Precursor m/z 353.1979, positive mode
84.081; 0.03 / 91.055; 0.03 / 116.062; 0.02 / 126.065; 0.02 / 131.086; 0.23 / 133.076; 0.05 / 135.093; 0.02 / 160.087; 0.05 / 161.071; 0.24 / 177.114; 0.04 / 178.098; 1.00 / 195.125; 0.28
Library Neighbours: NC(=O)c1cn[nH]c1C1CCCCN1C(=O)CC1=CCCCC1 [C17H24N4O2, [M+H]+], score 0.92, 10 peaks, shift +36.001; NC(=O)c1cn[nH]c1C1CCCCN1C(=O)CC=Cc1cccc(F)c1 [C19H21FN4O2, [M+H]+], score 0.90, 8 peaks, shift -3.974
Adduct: [M+H]+
Formula: C20H24N4O2
Precursor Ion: C20H25N4O2+
Smiles: Cc1ccc(C=CCC(=O)N2CCCCC2c2[nH]ncc2C(N)=O)cc1
Instrument: Bruker timsTOF Pro 2
Collision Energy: 40 eV
Ccs: 191.4
